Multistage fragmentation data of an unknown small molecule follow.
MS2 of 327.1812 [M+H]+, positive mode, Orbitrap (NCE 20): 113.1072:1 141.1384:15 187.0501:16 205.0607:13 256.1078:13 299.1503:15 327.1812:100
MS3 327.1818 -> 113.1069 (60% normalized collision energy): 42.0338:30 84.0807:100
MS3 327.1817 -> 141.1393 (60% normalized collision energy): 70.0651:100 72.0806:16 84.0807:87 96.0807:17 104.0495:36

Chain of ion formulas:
C18H23N4O2+ -(C12H10N2O2)-> C6H13N2+
C18H23N4O2+ -(C10H6N2O2)-> C8H17N2+
Formula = C18H22N4O2
Smiles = Cc1ccc2c(=O)c(C(=O)N3CCC(N4CCCC4)C3)c[nH]c2n1
